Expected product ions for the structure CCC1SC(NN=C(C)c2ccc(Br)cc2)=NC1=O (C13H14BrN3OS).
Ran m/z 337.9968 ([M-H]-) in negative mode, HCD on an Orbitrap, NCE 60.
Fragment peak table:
40.0064=15% CN2-
57.9755=25% CNS-
68.0014=52% C2N2O-
78.9188=100% Br-
235.9834=77% C9H7BrN3-
